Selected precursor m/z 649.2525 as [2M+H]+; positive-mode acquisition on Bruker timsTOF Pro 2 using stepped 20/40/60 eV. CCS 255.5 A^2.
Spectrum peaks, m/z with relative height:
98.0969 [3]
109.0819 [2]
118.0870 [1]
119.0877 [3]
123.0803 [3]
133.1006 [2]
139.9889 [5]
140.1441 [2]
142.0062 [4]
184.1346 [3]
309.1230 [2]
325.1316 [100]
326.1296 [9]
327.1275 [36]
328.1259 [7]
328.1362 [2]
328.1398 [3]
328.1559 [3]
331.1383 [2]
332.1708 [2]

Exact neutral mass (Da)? 324.1241
What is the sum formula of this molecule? C16H21ClN2O3
Key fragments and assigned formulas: 325.1316 C16H22ClN2O3+; 142.0062 C6H5ClNO+; 139.9889 C6H3ClNO+
double_bond_equivalents: 7
Structural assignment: O=C(c1cncc(Cl)c1)N1CC2(CCOCC2)CCC1CO
